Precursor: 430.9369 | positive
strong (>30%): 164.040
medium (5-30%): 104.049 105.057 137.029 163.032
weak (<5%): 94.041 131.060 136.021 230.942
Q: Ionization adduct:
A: [M+H]+
Q: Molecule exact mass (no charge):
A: 429.9307
Q: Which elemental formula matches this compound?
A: C14H11IN2O2S2
Q: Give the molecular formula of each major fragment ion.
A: 164.040 C8H8N2S+; 163.032 C8H7N2S+
Q: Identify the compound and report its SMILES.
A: Cc1cccc2sc(NS(=O)(=O)c3ccc(I)cc3)nc12
Q: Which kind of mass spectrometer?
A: Orbitrap ID-X
Q: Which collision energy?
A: NCE 60
